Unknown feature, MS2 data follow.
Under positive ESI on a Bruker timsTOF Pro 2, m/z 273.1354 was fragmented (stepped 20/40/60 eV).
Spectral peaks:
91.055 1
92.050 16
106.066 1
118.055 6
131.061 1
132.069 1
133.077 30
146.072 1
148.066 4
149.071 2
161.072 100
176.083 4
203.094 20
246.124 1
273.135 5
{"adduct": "[M+H]+", "formula": "C14H16N4O2", "smiles": "CCCc1nc(Cn2c(=O)n(C)c3ccccc32)no1"}
